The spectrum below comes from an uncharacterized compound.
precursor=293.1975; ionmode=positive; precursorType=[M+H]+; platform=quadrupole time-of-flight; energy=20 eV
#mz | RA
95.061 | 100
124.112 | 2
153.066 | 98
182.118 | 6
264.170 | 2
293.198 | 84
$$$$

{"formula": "C15H24N4O2", "smiles": "c1cnc(COCC(=O)NC2CCC3(CC2)CC3N)n1C"}
